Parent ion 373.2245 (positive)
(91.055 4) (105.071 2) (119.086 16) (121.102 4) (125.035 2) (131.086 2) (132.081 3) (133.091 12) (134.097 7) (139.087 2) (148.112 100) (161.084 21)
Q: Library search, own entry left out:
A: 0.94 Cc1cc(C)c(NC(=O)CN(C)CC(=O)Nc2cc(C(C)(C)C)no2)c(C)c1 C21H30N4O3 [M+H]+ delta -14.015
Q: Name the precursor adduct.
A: [M+H]+
Q: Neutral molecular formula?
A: C20H28N4O3
Q: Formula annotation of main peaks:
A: 148.112 C10H14N+, 133.091 C9H11N+, 119.086 C9H11+
Q: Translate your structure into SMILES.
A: Cc1cc(C)c(NC(=O)CN(C)CC(=O)Nc2cc(C(C)C)no2)c(C)c1
Q: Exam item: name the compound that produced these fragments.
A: 2-[methyl({[(2,4,6-trimethylphenyl)carbamoyl]methyl})amino]-N-[3-(propan-2-yl)-1,2-oxazol-5-yl]acetamide
Q: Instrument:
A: Bruker timsTOF Pro 2
Q: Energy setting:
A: 60 eV
Q: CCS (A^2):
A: 200.4
